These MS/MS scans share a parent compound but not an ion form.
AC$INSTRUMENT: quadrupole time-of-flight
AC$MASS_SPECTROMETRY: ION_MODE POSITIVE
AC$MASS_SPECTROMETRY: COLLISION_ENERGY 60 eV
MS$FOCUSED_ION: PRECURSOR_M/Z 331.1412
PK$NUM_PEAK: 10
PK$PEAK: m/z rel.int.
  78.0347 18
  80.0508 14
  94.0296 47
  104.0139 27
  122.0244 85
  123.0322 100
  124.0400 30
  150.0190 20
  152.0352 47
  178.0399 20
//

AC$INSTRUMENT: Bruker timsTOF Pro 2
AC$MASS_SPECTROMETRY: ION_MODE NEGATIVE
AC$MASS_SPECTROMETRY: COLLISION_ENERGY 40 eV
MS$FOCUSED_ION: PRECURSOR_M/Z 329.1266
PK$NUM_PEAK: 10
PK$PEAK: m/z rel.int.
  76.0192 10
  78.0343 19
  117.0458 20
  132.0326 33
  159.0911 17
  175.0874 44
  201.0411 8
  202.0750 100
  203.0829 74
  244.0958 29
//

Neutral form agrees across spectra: 330.1339 from 331.1412 as [M+H]+, 330.1339 from 329.1266 as [M-H]-.
1. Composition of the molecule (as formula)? C16H18N4O4
2. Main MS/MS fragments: from the [M-H]- precursor, 203.0829 C11H11N2O2-; 202.0750 C11H10N2O2-; 175.0874 C10H11N2O-; 132.0326 C7H4N2O-; 117.0458 C7H5N2-
3. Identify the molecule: 5-{[1-(3-cyclopropyl-1,2,4-oxadiazol-5-yl)-2-methylpropyl]carbamoyl}pyridine-3-carboxylic acid
4. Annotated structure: CC(C)C(NC(=O)c1cncc(C(=O)O)c1)c1nc(C2CC2)no1
